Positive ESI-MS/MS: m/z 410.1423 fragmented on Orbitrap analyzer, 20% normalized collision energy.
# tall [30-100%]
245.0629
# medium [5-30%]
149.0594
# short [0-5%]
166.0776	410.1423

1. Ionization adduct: [M+H]+
2. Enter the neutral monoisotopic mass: 409.1348
3. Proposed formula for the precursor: C23H24NO4S+
4. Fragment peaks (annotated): 245.0629 C14H13O2S+; 166.0776 C13H10+; 149.0594 C9H9O2+
5. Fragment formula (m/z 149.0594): C9H9O2+
6. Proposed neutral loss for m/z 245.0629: C9H11NO2
7. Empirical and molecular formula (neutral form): C23H23NO4S
8. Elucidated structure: COc1ccc(C)cc1C(=O)NC(c1ccccc1)c1cccc(S(C)(=O)=O)c1
